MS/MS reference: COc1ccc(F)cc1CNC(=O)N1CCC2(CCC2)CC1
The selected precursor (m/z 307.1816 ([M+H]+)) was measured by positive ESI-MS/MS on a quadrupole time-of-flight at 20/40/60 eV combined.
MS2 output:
# & mz & I \\
1 & 79.055 & 5 \\
2 & 81.071 & 11 \\
3 & 83.030 & 8 \\
4 & 109.046 & 51 \\
5 & 109.102 & 14 \\
6 & 139.056 & 100 \\
7 & 152.108 & 74 \\
8 & 307.182 & 40 \\
